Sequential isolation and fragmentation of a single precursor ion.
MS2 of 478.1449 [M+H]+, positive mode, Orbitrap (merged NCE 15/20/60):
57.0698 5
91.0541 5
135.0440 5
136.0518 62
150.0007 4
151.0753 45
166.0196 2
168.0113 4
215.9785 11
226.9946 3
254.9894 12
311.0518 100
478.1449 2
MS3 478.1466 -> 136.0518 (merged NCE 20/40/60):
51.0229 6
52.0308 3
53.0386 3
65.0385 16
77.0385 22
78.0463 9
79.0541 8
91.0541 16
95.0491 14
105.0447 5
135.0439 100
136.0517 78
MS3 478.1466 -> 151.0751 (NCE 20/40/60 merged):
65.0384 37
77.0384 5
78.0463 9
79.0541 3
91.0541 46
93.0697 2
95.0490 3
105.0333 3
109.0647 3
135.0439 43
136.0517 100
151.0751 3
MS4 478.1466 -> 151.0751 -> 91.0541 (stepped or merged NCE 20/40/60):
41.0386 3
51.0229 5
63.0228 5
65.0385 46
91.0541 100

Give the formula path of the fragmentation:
C22H28N3O5S2+ -(C14H20N3O3S2)-> C8H8O2+
C22H28N3O5S2+ -(C13H17N3O3S2)-> C9H11O2+ -(C2H4O2)-> C7H7+
Which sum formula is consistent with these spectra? C22H27N3O5S2
Enter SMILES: c1ccc(OC)c(OC)c1CNC(=O)CSC1=NS(=O)(=O)c2ccccc2N1CCCC
